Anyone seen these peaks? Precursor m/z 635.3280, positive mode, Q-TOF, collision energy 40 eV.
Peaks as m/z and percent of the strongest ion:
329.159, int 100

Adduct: [2M+Na]+
Exact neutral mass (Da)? 306.1692
Give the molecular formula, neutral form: C15H22N4O3
Fragment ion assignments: 329.159 C15H22N4NaO3+
